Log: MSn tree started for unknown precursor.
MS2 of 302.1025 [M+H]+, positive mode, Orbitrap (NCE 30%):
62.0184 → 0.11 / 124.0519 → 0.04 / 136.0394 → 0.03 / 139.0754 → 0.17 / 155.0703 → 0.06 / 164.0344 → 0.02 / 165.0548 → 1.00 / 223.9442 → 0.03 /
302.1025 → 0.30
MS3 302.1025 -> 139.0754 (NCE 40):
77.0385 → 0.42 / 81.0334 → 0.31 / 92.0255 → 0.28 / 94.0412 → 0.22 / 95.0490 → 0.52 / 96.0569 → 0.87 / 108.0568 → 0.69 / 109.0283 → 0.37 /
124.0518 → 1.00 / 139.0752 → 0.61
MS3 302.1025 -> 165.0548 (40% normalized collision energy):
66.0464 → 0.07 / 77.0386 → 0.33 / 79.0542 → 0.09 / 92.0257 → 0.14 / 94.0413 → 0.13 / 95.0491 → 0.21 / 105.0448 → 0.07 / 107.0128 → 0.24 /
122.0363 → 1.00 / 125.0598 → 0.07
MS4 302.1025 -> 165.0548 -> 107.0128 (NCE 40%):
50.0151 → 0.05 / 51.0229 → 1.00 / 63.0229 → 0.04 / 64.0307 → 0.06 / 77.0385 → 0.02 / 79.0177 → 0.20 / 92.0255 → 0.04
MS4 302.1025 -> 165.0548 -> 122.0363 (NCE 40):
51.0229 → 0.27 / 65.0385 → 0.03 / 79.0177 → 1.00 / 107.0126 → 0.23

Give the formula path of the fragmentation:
C16H16NO5+ -(C8H5NO3)-> C8H11O2+
C16H16NO5+ -(C7H7NO2)-> C9H9O3+ -(C3H6O)-> C6H3O2+
C16H16NO5+ -(C7H7NO2)-> C9H9O3+ -(C2H3O)-> C7H6O2+
{"formula": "C16H15NO5", "smiles": "COc1cc(OC)cc(C(=O)Nc2ccc3c(c2)OCO3)c1"}
